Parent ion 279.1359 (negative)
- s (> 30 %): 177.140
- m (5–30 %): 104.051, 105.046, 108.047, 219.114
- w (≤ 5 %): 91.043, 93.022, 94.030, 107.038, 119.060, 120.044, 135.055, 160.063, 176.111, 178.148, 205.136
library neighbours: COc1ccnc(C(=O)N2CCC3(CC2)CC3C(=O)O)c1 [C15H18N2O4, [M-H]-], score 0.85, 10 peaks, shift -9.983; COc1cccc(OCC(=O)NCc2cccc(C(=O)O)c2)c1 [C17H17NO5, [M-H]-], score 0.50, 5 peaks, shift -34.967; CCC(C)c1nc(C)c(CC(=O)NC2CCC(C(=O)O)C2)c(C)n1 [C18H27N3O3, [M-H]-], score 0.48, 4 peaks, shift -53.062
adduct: [M-H]-
candidate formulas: C11H21FN2O5 (-1.0 ppm), C7H17F5N6 (-1.1 ppm), C14H20N2O4 (+3.1 ppm), C12H25FN2S2 (-4.1 ppm); 19 CHNOPSFCl formulas within 10 ppm
formula: C14H20N2O4
fragments: 219.114 C12H15N2O2-; 177.140 C11H17N2-; 105.046 C6H5N2-
smiles: CC(C)CC(C(=O)O)N(C)C(=O)c1cc(OC)ccn1
instrument: Bruker timsTOF Pro 2
collision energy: 40 eV
ccs: 165.8
